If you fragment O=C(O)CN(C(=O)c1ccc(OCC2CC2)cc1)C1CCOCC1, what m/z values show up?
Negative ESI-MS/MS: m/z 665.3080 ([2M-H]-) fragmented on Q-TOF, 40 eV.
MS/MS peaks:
```text
[148.040,2] [C8H6NO2-]
[204.100,4]
[204.106,7]
[240.140,10] [C16H18NO-]
[286.146,3] [C17H20NO3-]
[288.161,13] [C17H22NO3-]
[332.150,100] [C18H22NO5-]
```
